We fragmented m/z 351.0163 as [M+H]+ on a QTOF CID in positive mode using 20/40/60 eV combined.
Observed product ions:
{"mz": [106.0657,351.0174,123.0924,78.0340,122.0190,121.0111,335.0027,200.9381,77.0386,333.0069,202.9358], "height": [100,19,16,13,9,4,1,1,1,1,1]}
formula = C15H15BrN2OS
smiles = CC(NC(=O)CSc1ccc(Br)cc1)c1ccccn1
